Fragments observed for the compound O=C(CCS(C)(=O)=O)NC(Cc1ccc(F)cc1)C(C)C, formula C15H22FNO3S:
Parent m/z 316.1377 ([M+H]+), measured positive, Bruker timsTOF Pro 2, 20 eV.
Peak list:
strong (>30%):
109.045 [C7H6F+] 152.038 [C4H10NO3S+] 135.012 [C4H7O3S+] 316.139 [C15H23FNO3S+]
medium (5-30%):
236.145 [C14H19FNO+] 123.061 [C8H8F+] 182.135 [C11H17FN+] 165.108 [C11H14F+]
weak (<5%):
73.029
